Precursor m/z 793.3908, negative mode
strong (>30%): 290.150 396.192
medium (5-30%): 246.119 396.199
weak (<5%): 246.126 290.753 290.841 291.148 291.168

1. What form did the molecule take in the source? [2M-H]-
2. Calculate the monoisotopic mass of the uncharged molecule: 397.2002
3. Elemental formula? C22H27N3O4
4. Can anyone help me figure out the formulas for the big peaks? 396.192 C22H26N3O4-; 290.150 C15H20N3O3-; 246.126 C13H16N3O2-
5. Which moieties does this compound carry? amide, benzene ring, pyrazole
6. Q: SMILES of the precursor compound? CC1Cc2c(C(=O)N3Cc4ccccc4OC4(CCOCC4)C3)n[nH]c2C(C)O1
7. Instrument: Bruker timsTOF Pro 2
8. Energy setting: stepped 20/40/60 eV
9. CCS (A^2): 280.6
